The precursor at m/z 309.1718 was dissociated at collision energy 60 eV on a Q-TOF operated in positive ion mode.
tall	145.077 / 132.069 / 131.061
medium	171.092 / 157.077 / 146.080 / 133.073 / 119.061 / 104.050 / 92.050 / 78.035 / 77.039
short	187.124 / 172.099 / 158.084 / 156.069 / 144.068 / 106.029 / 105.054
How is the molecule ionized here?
[M+H]+
Calculated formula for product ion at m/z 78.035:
C5H4N+
Fragment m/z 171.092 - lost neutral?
C7H10N2O
What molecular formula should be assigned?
C18H20N4O
Exam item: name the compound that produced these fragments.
N-[1-(1H-1,3-benzodiazol-2-yl)-3-methylbutyl]pyridine-2-carboxamide
2D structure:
CC(C)CC(NC(=O)c1ccccn1)c1nc2ccccc2[nH]1
